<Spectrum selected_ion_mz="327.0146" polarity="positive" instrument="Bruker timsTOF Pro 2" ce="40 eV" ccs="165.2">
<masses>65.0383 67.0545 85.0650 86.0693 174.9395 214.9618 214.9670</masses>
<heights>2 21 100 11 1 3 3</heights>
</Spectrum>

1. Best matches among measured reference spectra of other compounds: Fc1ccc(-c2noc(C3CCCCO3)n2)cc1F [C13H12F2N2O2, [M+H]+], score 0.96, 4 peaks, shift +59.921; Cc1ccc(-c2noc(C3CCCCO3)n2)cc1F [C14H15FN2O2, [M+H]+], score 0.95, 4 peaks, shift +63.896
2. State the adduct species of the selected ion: [M+H]+
3. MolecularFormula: C13H12BrFN2O2
4. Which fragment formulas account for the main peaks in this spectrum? 85.0650 C5H9O+, 67.0545 C5H7+
5. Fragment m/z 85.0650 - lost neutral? C8H4BrFN2O
6. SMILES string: Fc1cc(-c2noc(C3CCCCO3)n2)ccc1Br
